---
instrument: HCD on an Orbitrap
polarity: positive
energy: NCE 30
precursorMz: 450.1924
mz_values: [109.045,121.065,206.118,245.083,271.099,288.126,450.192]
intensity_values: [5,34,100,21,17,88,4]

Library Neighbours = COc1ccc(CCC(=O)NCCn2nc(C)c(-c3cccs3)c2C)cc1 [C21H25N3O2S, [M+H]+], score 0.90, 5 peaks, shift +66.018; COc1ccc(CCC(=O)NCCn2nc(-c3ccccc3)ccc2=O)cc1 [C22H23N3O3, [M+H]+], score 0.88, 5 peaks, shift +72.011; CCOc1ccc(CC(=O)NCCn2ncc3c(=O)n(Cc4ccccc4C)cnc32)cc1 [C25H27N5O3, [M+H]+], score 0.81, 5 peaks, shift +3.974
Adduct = [M+H]+
Neutral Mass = 449.1863
Formula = C24H24FN5O3
Fragments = 288.126 C14H15FN5O+, 206.118 C12H16NO2+, 121.065 C8H9O+
Diagnostic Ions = 121.065 = methoxybenzyl, 109.045 = fluorobenzyl
Smiles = COc1ccc(CCC(=O)NCCn2ncc3c(=O)n(Cc4ccccc4F)cnc32)cc1
